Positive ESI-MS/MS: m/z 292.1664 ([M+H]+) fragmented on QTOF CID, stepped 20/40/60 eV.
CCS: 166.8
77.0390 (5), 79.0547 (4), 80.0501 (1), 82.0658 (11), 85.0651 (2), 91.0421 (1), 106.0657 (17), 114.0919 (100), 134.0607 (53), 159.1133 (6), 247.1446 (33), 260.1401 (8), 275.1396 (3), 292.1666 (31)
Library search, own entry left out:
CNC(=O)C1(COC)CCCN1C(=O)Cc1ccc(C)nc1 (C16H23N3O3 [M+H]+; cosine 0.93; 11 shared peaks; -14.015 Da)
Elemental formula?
C15H21N3O3
Give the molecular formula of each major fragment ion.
247.1446 C14H19N2O2+; 134.0607 C8H8NO+; 114.0919 C6H12NO+
Inferred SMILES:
COCC1(C(N)=O)CCCN1C(=O)Cc1ccc(C)nc1
Chemical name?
2-(methoxymethyl)-1-[2-(6-methylpyridin-3-yl)acetyl]pyrrolidine-2-carboxamide
